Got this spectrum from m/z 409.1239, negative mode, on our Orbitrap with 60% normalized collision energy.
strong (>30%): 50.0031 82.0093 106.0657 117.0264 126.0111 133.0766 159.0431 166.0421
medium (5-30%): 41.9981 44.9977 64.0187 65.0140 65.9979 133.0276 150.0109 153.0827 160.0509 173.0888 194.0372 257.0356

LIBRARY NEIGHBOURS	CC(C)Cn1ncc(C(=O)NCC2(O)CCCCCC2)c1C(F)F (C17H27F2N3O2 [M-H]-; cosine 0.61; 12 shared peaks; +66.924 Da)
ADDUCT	[M-H]-
NEUTRAL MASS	410.1321
FORMULA	C19H21ClF2N4O2
PRECURSOR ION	C19H20ClF2N4O2-
FRAGMENTS	194.0372 C8H5FN3O2-; 166.0421 C7H5FN3O-; 133.0766 C8H9N2-; 117.0264 C4H3F2N2-; 106.0657 C7H8N-; 65.9979 C3NO-; 64.0187 C4H2N-; 50.0031 C3N-
RDBE	10
SMILES	CC(C)Cn1ncc(C(=O)NC2CCN(c3ccc(Cl)cc3)C2=O)c1C(F)F
